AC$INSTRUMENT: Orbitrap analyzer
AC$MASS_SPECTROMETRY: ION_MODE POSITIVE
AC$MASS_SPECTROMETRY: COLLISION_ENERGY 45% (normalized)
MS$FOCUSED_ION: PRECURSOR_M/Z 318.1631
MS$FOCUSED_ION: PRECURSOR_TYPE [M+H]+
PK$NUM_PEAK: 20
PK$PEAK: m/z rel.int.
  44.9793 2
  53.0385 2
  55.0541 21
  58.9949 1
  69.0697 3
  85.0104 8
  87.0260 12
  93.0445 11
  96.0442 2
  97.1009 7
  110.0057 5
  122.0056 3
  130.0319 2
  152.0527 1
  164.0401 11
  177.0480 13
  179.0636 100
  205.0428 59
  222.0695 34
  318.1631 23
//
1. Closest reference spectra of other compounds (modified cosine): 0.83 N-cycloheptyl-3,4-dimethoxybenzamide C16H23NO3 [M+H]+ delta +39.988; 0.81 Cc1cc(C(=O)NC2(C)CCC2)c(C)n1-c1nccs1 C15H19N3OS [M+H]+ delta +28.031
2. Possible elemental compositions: C17H23N3OS (-1.1 ppm), C9H25ClFN7S (-2.0 ppm), C11H26Cl2FN5 (+2.8 ppm), C12H23F4N3S (+3.0 ppm); 15 CHNOPSFCl formulas within 5 ppm
3. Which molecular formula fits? C17H23N3OS
4. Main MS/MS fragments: 222.0695 C10H12N3OS+, 205.0428 C10H9N2OS+, 179.0636 C9H11N2S+, 177.0480 C9H9N2S+, 164.0401 C8H8N2S+, 110.0057 C5H4NS+, 97.1009 C7H13+, 55.0541 C4H7+
5. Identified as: 4-ETHYL-N-(4-METHYLCYCLOHEXYL)-2-(1H-PYRROL-1-YL)-1,3-THIAZOLE-5-CARBOXAMIDE
6. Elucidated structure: CCc1nc(-n2cccc2)sc1C(=O)NC1CCC(C)CC1
